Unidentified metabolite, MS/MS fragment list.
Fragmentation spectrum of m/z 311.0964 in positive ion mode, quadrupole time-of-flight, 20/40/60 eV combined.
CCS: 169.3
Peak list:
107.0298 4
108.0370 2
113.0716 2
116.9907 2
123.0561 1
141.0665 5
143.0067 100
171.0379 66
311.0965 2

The [M+H]+ assignment implies a neutral mass of 311.0964 - 1.0073 = 310.0891 Da.
My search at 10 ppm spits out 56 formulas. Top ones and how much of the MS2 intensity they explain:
C10H13F3N4O4 +0.8 ppm, 100%
C11H17F2N2O4P -0.9 ppm, 100%
C15H16ClFN2O2 +2.2 ppm, 100%
Fragment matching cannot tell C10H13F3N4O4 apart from C15H16ClFN2O2; the correct formula is C15H16ClFN2O2 (+2.2 ppm, RDBE 8).
Key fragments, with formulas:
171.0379 C9H9ClF+, loss of C6H8N2O2
141.0665 C6H9N2O2+, loss of C9H8ClF
ID: Cc1noc(C)c1NC(=O)C(C)(C)c1cccc(Cl)c1F  FORMULA: C15H16ClFN2O2
